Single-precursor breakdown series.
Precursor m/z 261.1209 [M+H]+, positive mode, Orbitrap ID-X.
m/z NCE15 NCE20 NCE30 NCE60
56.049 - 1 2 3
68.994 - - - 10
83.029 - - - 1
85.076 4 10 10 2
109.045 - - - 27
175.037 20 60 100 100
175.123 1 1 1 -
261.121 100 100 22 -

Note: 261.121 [C12H16F3N2O+] is the top peak at low CE, replaced by 175.037 [C8H6F3O+] once the energy is high.
{"fragments": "175.037 C8H6F3O+; 85.076 C4H9N2+", "formula": "C12H15F3N2O", "smiles": "FC(F)(F)Oc1ccc(CN2CCNCC2)cc1"}
